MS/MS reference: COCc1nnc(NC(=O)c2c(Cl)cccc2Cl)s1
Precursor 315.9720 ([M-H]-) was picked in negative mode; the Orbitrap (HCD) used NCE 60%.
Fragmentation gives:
41.9982; 4 CNO- | 57.9753; 6 | 144.9616; 100 C6H3Cl2- | 212.9628; 86
